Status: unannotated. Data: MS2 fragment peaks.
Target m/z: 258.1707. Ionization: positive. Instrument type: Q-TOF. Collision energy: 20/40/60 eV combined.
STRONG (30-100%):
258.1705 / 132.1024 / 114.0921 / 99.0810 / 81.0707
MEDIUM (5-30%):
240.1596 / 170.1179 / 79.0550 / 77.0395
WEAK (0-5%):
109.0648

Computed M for [M+H]+: 258.1707 - 1.0073 = 257.1634
Filtering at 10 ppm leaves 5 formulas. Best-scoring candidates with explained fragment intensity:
C14H19N5 -2.4 ppm, 42%
C13H23NO4 +2.8 ppm, 98%
C11H20FN5O -6.9 ppm, 76%
C14H24FNS +8.1 ppm, 42%
C13H24ClN3 -9.5 ppm, 41%
Selected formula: C13H23NO4 (error +2.8 ppm, RDBE 3).
Sub-formulas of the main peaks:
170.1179 C9H16NO2+, loss of C4H8O2
132.1024 C6H14NO2+, loss of C7H10O2
114.0921 C6H12NO+, loss of C7H12O3
99.0810 C6H11O+, loss of C7H13NO3
81.0707 C6H9+, loss of C7H15NO4
Putative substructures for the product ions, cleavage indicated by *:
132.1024 *N1CCOC(C(C)O)C1
114.0921 *C(C)C1CN(*)CCO1
99.0810 *C1CCC(CC)O1
The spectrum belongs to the C13H23NO4 compound CCC1CCC(C(=O)N2CCOC(C(C)O)C2)O1.
